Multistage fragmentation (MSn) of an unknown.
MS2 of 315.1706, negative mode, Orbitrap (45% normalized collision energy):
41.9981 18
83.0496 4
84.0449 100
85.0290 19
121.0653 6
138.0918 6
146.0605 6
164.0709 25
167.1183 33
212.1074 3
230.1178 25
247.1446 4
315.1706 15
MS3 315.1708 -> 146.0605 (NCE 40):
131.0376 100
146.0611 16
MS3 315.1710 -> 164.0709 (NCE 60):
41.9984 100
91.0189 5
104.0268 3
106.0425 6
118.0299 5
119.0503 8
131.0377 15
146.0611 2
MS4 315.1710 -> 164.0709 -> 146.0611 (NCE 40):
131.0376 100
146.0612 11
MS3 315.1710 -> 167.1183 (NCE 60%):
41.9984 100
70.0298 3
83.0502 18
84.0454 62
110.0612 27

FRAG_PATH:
C18H23N2O3- -(C9H15NO2)-> C9H8NO-
C18H23N2O3- -(C9H13NO)-> C9H10NO2- -(H2O)-> C9H8NO-
C18H23N2O3- -(C9H8O2)-> C9H15N2O-
Precursor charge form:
[M-H]-
Based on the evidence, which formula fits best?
C18H24N2O3
Structure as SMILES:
CCc1ccc(O)c(C(=O)N2CCC(NC(=O)C3CC3)CC2)c1
